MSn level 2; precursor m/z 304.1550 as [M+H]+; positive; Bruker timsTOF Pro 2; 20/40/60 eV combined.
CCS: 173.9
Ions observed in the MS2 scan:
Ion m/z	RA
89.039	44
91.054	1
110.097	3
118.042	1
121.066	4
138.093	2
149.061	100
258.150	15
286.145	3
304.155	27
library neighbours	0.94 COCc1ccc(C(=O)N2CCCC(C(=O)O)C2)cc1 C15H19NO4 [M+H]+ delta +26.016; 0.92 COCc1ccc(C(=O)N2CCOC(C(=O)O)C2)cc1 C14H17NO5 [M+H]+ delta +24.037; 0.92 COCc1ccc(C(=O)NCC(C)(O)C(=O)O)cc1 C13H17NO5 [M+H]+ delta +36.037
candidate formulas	C17H21NO4 (+2.2 ppm), C15H26FNS2 (-4.4 ppm), C11H23F2NO6 (-5.3 ppm), C11H22N5O3P (+5.6 ppm), C8H20F3N7S (+8.0 ppm); 23 CHNOPSFCl formulas within 10 ppm
formula	C17H21NO4
smiles	COCc1ccc(C(=O)N2CC3CCCC3(C(=O)O)C2)cc1
